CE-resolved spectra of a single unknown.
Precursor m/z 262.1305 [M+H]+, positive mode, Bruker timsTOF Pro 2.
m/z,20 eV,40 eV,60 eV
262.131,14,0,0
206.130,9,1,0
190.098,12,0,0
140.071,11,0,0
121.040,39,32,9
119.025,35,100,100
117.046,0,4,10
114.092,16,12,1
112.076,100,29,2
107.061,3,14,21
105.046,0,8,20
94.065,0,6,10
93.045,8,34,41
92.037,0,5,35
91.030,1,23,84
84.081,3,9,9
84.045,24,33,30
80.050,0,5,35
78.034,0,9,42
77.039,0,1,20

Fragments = 140.071 C7H10NO2+, 114.092 C6H12NO+, 112.076 C6H10NO+, 94.065 C6H8N+, 84.045 C4H6NO+, 80.050 C5H6N+, 78.034 C5H4N+
Formula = C12H15N5O2
Name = 2-methyl-4-{[1,2,3,4]tetrazolo[1,5-a]pyridine-6-carbonyl}-1,4-oxazepane
Smiles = CC1CN(C(=O)c2ccc3nnnn3c2)CCCO1
